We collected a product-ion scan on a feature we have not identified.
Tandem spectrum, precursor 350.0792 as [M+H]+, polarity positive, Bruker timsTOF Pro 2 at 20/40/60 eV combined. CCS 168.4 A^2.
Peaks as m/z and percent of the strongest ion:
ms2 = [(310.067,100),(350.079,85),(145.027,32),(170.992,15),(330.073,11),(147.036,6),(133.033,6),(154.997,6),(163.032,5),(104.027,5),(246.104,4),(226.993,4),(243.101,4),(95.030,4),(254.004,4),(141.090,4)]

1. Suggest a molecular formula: C13H14F3N3O3S
2. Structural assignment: CC(C)(C)c1nc(NS(=O)(=O)c2ccccc2C(F)(F)F)no1
